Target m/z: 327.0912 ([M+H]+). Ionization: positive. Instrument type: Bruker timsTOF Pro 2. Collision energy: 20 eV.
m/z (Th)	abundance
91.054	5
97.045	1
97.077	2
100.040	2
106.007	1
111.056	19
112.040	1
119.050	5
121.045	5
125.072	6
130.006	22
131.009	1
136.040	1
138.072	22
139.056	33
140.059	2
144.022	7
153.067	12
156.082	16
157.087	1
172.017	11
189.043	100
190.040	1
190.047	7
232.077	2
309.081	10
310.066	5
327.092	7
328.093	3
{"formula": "C15H16ClFN2O3", "name": "3-(5-chloro-3-methyl-1,2-oxazol-4-yl)-N-[1-(3-fluorophenyl)-2-hydroxyethyl]propanamide", "smiles": "Cc1noc(Cl)c1CCC(=O)NC(CO)c1cccc(F)c1"}
